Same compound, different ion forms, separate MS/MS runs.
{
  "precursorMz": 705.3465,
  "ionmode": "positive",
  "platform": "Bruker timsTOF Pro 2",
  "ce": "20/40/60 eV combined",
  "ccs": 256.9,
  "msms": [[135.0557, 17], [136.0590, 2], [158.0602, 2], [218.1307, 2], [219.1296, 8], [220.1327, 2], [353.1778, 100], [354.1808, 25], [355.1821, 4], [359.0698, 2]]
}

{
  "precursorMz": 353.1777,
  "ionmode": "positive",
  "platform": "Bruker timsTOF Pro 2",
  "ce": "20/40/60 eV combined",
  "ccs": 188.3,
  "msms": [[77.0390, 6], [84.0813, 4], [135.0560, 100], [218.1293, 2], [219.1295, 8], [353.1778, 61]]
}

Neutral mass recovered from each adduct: 352.1696 from 705.3465 as [2M+H]+; 352.1704 from 353.1777 as [M+H]+.
FORMULA: C20H21FN4O
FRAGMENTS: from the [2M+H]+ precursor, 353.1778 C20H22FN4O+, 219.1296 C13H16FN2+, 135.0557 C7H7N2O+
SMILES: O=C(c1n[nH]c2c1CCC2)N1CCC(c2c[nH]c3ccc(F)cc23)CC1
NAME: 3-(1-{1H,4H,5H,6H-cyclopenta[c]pyrazole-3-carbonyl}piperidin-4-yl)-5-fluoro-1H-indole
